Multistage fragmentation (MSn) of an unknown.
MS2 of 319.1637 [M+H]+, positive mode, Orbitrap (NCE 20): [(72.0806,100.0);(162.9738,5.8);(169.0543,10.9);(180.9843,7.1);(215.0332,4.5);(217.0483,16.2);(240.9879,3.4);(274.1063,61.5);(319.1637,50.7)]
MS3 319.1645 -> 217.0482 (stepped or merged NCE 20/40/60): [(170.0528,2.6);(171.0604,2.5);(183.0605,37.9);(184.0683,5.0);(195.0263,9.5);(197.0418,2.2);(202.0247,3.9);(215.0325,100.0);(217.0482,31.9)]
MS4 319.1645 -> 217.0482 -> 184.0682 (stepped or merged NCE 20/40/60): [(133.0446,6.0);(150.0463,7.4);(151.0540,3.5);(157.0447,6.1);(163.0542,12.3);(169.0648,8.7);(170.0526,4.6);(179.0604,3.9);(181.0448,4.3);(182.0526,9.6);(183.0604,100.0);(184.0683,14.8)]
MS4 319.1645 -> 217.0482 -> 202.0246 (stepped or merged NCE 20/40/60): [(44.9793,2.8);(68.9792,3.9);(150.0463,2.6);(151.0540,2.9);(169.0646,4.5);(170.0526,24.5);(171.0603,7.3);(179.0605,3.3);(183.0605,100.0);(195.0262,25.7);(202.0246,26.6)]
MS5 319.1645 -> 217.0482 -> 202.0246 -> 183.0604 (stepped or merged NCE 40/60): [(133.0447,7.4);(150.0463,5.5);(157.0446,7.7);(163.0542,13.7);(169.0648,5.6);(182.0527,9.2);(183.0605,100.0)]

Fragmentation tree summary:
C18H24FN2S+ -(C5H14N2)-> C13H10FS+ -(HS)-> C13H9F+
C18H24FN2S+ -(C5H14N2)-> C13H10FS+ -(CH3)-> C12H7FS+
Q: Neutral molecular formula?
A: C18H23FN2S
Q: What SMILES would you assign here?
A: CN(C)CCN(C)Cc1ccccc1Sc1ccccc1F
